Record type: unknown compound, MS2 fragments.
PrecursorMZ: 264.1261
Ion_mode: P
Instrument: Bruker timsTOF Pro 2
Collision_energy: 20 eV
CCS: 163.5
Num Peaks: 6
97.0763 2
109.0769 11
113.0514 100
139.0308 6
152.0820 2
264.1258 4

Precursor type [M+H]+; M(neutral) = 264.1261 - 1.0073 = 263.1188 Da.
Of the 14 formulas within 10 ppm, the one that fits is C12H14FN5O (+2.2 ppm, RDBE 8).
Which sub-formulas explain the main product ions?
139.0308 C6H4FN2O+, loss of C6H11N3
113.0514 C5H6FN2+, loss of C7H9N3O
Fragment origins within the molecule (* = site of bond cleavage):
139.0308 *C(=O)Nc1ccncc1F
113.0514 *Nc1ccncc1F
Note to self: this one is Cc1c(CNC(=O)Nc2ccncc2F)cnn1C, C12H14FN5O.
